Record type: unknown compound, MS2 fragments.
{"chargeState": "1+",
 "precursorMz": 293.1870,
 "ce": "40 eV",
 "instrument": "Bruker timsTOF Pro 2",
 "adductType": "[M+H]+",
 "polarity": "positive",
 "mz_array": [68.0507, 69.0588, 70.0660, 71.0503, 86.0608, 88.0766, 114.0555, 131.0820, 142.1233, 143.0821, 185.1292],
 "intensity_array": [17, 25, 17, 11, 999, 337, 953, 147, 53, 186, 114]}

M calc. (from [M+H]+): 293.1870 - 1.0073 = 292.1797 Da
Candidate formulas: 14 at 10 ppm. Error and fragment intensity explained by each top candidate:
C13H25FN2O4 -0.4 ppm, 51%
C16H24N2O3 +3.5 ppm, 51%
C10H25N6O2P +7.1 ppm, 51%
C13H28N2O3S -8.0 ppm, 51%
Parsimony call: C16H24N2O3 (+3.5 ppm, RDBE 6) beats C13H25FN2O4, which covers the fragments equally but needs more heteroatom kinds.
Observed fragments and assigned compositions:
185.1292 C9H17N2O2+, loss of C7H8O
143.0821 C6H11N2O2+, loss of C10H14O
131.0820 C5H11N2O2+, loss of C11H14O
114.0555 C5H8NO2+, loss of C11H17NO
88.0766 C4H10NO+, loss of C12H15NO2
86.0608 C4H8NO+, loss of C12H17NO2
Putative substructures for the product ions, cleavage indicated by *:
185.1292 *C(CC)CNC(=O)N1CCCCO1
143.0821 *CNC(=O)N1CCCCO1
131.0820 *NC(=O)N1CCCCO1
114.0555 *C(=O)N1CCCCO1
Note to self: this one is C1CCCON1C(=O)NCC(CC)Oc1ccccc1C, C16H24N2O3.
